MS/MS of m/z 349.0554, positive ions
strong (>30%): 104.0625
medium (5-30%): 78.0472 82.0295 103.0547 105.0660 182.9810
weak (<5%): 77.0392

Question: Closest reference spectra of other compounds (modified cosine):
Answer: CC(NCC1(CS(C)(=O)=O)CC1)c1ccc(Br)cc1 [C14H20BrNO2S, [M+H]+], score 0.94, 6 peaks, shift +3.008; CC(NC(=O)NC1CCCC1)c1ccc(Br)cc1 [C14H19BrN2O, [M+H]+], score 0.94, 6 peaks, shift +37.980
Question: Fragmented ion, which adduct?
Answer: [M+H]+
Question: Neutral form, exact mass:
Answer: 348.0473
Question: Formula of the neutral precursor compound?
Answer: C16H17BrN2O2
Question: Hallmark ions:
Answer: 77.0392 = phenyl
Question: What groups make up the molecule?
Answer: amide, benzene ring, aryl bromide
Question: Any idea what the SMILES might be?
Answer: Cc1cc(C2(C(=O)NC(C)c3ccc(Br)cc3)CC2)on1
Question: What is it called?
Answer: N-[1-(4-bromophenyl)ethyl]-1-(3-methyl-1,2-oxazol-5-yl)cyclopropane-1-carboxamide
Question: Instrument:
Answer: Bruker timsTOF Pro 2
Question: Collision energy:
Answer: 60 eV
Question: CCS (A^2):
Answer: 175.8
